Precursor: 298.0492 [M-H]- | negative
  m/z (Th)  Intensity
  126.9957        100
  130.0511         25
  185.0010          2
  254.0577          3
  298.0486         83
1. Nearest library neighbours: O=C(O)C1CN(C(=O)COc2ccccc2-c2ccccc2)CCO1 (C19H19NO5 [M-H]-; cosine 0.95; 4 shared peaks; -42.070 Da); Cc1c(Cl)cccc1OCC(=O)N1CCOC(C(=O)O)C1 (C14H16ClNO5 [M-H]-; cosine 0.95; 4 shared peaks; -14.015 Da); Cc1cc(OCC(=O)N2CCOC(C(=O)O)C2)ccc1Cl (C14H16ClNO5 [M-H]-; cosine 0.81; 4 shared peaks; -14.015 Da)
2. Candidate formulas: C13H14ClNO5 (+1.4 ppm), C7H14F5N3S2 (+5.2 ppm), C14H15ClFNOS (+6.0 ppm); 54 CHNOPSFCl formulas within 10 ppm
3. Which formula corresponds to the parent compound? C13H14ClNO5
4. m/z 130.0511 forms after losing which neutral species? C8H5ClO2
5. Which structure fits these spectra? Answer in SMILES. O=C(O)C1CN(C(=O)COc2ccccc2Cl)CCO1
6. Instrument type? Bruker timsTOF Pro 2
7. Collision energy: 20 eV
8. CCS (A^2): 165.0
